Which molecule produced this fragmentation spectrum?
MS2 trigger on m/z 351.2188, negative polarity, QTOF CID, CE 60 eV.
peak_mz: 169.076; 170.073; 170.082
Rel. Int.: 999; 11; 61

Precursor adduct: [M-H]-. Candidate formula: C21H28N4O. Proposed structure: Cc1nc(-c2ccccc2)ncc1C(=O)NCC(C)N1CCC(C)CC1. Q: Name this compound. 4-methyl-N-[2-(4-methylpiperidin-1-yl)propyl]-2-phenylpyrimidine-5-carboxamide.
